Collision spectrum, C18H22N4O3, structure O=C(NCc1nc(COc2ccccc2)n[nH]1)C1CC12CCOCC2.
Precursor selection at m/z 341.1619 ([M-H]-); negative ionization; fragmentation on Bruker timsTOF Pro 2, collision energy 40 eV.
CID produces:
30-100%: 93.035
5-30%: 154.088 203.094 311.152 341.163
0-5%: 124.076 132.045 235.119
